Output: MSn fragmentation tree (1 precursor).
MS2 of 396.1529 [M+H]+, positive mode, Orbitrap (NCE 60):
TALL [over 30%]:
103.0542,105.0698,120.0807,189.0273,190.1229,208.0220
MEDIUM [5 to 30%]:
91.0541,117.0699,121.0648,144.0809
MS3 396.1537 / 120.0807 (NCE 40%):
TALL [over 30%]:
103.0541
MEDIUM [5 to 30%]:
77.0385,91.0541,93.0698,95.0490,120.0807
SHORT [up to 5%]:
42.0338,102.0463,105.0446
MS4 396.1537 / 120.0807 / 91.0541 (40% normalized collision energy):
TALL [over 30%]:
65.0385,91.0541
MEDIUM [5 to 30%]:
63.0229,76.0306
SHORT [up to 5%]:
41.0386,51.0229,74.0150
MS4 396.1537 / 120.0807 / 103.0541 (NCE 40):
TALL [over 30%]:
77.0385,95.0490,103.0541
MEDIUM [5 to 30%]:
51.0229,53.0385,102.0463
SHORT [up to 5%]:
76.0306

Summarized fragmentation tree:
C19H21F3N3O3+, minus C11H11F3N2O3 gives C8H10N+, minus CH3N gives C7H7+
C19H21F3N3O3+, minus C11H11F3N2O3 gives C8H10N+, minus H3N gives C8H7+
FORMULA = C19H20F3N3O3
SMILES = O=C(NC(CN1CCOCC1)c1ccccc1)c1cc(C(F)(F)F)c[nH]c1=O
